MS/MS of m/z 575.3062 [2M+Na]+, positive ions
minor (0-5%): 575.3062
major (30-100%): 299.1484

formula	C14H20N4O2
instrument	Bruker timsTOF Pro 2
collision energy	stepped 20/40/60 eV
ccs	245.5
